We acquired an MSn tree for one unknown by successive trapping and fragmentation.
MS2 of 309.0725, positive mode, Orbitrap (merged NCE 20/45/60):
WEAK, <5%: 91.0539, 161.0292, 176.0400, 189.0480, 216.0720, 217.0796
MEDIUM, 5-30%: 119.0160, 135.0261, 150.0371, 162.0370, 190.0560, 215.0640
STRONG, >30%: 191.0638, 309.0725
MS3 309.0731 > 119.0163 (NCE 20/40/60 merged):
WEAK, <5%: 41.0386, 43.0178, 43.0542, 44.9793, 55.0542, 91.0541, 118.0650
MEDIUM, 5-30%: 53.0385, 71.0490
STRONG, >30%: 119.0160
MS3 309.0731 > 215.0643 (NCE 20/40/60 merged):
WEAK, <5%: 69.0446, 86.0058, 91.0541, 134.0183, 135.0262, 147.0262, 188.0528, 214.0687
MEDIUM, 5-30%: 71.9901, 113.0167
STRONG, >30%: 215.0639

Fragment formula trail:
C14H17N2O2S2+ -(C10H10N2S)-> C4H7O2S+
C14H17N2O2S2+ -(C2H6O2S)-> C12H11N2S+
Adduct: [M+H]+
Formula: C14H16N2O2S2
Class: Amines
Smiles: CN(c1nc(-c2ccccc2)cs1)C1CCS(=O)(=O)C1
Name: 3-[methyl(4-phenyl(1,3-thiazol-2-yl))amino]thiolane-1,1-dione
